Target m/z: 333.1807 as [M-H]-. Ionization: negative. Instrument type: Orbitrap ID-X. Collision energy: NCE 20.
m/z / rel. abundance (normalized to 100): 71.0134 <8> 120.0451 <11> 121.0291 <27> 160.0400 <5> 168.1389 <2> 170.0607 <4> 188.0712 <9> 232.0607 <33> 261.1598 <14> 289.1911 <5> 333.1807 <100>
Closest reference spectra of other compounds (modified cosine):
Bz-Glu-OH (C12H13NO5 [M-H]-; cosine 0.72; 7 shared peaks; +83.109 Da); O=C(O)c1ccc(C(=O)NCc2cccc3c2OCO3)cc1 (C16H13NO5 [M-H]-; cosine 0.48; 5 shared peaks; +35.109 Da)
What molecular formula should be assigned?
C18H26N2O4
Assigned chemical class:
Carboxylic acids and derivatives / Amino acids, peptides, and analogues
What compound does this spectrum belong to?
proglumide
SMILES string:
CCCN(CCC)C(=O)C(CCC(=O)O)NC(=O)c1ccccc1
